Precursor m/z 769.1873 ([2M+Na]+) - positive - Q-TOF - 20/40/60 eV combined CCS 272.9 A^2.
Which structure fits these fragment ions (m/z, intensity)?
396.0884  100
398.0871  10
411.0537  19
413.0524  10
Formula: C19H19NO5S
Smiles: CC(OC(=O)c1cc2c(s1)CCC2)C(=O)Nc1ccc2c(c1)OCCO2
